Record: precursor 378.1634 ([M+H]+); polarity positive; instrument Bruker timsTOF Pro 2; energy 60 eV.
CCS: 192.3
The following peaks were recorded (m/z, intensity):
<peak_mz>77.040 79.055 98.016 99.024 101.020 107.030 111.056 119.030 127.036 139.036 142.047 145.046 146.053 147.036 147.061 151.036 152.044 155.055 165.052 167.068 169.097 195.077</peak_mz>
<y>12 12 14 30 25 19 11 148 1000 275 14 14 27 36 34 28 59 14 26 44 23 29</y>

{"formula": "C19H21F2N3O3", "smiles": "O=C(NCC1(c2ccc(F)cc2F)CC1)Nc1cc(C2CCOCC2)on1", "name": "3-{[1-(2,4-difluorophenyl)cyclopropyl]methyl}-1-[5-(oxan-4-yl)-1,2-oxazol-3-yl]urea"}
